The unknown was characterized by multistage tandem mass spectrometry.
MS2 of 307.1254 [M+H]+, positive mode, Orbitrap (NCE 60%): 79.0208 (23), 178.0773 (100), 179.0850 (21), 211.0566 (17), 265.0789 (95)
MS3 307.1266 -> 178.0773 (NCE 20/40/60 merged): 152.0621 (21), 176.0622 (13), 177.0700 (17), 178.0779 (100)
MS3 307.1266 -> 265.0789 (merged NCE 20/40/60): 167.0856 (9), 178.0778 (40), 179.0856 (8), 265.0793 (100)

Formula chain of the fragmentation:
C19H19N2S+ -(C5H9N2S)-> C14H10+
C19H19N2S+ -(C3H6)-> C16H13N2S+
FORMULA: C19H18N2S
SMILES: C1=C(c2ccc(-c3ccccc3)cc2)N2CCCCN=C2S1
